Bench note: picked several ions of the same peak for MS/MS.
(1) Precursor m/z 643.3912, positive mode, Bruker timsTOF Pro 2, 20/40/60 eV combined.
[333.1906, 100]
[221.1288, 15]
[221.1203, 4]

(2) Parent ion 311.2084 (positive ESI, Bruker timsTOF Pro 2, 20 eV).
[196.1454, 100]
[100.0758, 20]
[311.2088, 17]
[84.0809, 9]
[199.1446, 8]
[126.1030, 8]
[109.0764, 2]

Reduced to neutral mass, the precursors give 310.2010 from 643.3912 as [2M+Na]+, 310.2011 from 311.2084 as [M+H]+.
Q: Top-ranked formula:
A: C15H26N4O3
Q: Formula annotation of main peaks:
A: from the [M+H]+ precursor, 199.1446 C10H19N2O2+, 196.1454 C10H18N3O+, 126.1030 C6H12N3+, 100.0758 C5H10NO+, 84.0809 C5H10N+
Q: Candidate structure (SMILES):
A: o1nc(CNC(C(=O)N2CCOCC2)C(C)C)nc1C(C)C
